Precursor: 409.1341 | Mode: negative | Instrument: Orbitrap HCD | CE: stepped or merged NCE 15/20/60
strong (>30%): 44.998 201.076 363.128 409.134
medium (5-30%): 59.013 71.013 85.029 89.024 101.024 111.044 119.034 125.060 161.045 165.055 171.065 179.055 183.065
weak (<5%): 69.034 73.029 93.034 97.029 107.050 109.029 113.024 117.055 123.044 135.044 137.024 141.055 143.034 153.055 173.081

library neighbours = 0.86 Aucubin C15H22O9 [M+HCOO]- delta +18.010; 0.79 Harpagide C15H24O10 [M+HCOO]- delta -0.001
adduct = [M+HCOO]-
neutral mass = 364.1369
candidate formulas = C20H26ClO2P (0.0 ppm), C9H25FN6O4S2 (-1.0 ppm), C18H22FN2O3P (+1.9 ppm), C15H24O10 (-2.9 ppm), C19H25ClN2OS (-4.7 ppm); 51 CHNOPSFCl formulas within 5 ppm
formula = C15H24O10
class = Organic oxygen compounds > Organooxygen compounds
name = Dihydrocatalpol
smiles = OC1C(OC2OCCC3C(O)C4OC4(CO)C23)OC(CO)C(O)C1O
